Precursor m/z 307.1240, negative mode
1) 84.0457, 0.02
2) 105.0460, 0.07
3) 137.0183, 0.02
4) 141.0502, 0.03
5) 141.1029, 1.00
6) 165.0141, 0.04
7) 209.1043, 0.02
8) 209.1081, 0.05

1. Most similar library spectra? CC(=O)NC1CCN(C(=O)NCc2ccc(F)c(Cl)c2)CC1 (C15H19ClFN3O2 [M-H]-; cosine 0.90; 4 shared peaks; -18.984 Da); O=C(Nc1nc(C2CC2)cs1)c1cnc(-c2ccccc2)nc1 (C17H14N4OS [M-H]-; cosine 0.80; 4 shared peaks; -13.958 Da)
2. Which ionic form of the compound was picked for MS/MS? [M-H]-
3. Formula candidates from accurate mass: C12H14F2N8 (+1.1 ppm), C14H20N4O2S (+1.9 ppm), C21H21Cl (-6.2 ppm); 35 CHNOPSFCl formulas within 10 ppm
4. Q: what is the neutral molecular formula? C14H20N4O2S
5. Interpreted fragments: 165.0141 C7H5N2OS-, 141.1029 C7H13N2O-, 105.0460 C6H5N2-
6. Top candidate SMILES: NC(=O)CC1CCN(C(=O)Nc2nc(C3CC3)cs2)CC1
7. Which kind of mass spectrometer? Bruker timsTOF Pro 2
8. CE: 60 eV
9. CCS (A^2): 175.4
